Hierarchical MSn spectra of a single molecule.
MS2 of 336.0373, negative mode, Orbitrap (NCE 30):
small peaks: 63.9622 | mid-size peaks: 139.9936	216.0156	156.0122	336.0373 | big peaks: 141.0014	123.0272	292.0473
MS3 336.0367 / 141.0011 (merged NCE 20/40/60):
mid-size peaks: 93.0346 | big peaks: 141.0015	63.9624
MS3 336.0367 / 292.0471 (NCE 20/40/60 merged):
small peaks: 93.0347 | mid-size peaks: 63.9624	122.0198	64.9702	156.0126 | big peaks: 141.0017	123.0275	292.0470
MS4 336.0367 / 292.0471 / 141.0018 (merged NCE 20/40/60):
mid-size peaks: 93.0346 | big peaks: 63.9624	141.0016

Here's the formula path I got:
C15H14NO4S2-, minus C9H9NO2S gives C6H5O2S-
C15H14NO4S2-, minus CO2 gives C14H14NO2S2-, minus C8H9NS gives C6H5O2S-
adduct: [M-H]-
formula: C15H15NO4S2
smiles: O=C(O)c1ccc(S(=O)(=O)N2CCCC2c2ccsc2)cc1
